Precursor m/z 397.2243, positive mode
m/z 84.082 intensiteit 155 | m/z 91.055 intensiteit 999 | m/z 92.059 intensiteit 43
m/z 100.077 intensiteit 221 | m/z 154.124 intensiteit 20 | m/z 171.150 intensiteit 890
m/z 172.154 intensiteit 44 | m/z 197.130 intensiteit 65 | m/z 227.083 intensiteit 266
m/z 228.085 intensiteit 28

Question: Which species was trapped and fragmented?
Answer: [M+H]+
Question: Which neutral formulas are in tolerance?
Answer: C22H28N4O3 (+2.2 ppm), C20H25FN8 (-4.0 ppm), C20H27F3N4O (+8.4 ppm); 63 CHNOPSFCl formulas within 10 ppm
Question: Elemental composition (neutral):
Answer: C22H28N4O3
Question: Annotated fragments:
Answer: 227.083 C13H11N2O2+, 171.150 C9H19N2O+, 100.077 C5H10NO+, 91.055 C7H7+, 84.082 C5H10N+
Question: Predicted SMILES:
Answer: c1ccccc1Cn1cccc(NC(=O)N2CCC(CN3CCOCC3)C2)c1=O
Question: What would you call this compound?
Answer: N-(1-benzyl-2-oxo-1,2-dihydropyridin-3-yl)-3-[(morpholin-4-yl)methyl]pyrrolidine-1-carboxamide
Question: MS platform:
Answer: Bruker timsTOF Pro 2
Question: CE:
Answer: 40 eV
Question: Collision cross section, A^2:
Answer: 187.3
